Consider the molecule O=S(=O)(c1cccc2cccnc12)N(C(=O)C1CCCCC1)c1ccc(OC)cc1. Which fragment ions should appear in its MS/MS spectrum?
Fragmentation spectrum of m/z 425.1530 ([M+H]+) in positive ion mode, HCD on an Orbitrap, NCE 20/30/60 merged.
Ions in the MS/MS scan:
- s (>30%): 55.054 [C4H7+] 83.085 [C6H11+] 123.067 [C7H9NO+] 315.080 [C16H15N2O3S+]
- m (5-30%): 108.044 111.080 [C7H11O+] 216.138 [C14H18NO+] 249.102 297.069 [C16H13N2O2S+] 425.152 [C23H25N2O4S+]
- w (<5%): 122.060 [C7H8NO+] 134.060 [C8H8NO+] 218.084
